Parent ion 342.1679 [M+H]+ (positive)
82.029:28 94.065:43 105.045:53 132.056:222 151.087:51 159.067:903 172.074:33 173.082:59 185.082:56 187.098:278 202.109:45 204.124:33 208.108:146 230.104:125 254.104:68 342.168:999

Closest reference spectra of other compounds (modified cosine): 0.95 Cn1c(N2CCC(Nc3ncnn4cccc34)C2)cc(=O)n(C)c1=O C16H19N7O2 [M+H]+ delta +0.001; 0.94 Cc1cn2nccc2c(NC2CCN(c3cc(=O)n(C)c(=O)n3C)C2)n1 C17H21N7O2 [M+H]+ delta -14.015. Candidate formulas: C16H19N7O2 (+1.8 ppm), C11H19F4N7O (+5.6 ppm), C11H25FN5O4P (-6.4 ppm); 44 CHNOPSFCl formulas within 10 ppm. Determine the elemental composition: C16H19N7O2. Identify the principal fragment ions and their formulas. 208.108 C10H14N3O2+, 204.124 C10H14N5+, 202.109 C10H12N5+, 187.098 C10H11N4+, 185.082 C10H9N4+, 173.082 C9H9N4+, 159.067 C8H7N4+, 132.056 C7H6N3+. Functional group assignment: pyrrolidine; pyrazole; pyrimidine. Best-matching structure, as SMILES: Cn1c(N2CCC(Nc3nccn4nccc34)C2)cc(=O)n(C)c1=O. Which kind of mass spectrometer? Bruker timsTOF Pro 2. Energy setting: 20/40/60 eV combined. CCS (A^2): 180.8.
